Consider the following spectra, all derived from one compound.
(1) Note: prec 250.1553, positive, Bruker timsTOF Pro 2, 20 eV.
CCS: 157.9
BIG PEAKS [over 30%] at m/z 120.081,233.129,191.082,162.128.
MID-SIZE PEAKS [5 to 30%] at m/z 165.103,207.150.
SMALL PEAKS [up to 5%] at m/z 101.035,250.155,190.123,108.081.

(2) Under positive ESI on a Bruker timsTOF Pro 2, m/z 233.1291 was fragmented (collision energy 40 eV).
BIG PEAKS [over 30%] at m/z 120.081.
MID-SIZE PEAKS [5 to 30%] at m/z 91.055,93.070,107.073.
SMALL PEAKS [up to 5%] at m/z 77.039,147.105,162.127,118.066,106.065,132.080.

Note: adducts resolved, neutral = 249.1480 from 250.1553 as [M+H]+; 249.1484 from 233.1291 as [M+H-NH3]+.
Formula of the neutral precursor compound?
C13H19N3O2
Interpreted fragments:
from the [M+H-NH3]+ precursor, 120.081 C8H10N+, 107.073 C7H9N+, 93.070 C7H9+, 91.055 C7H7+, 77.039 C6H5+
Tentative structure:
Cc1ccccc1N(CC(=O)NC(N)=O)C(C)C
Which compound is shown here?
{2-[(2-methylphenyl)(propan-2-yl)amino]acetyl}urea
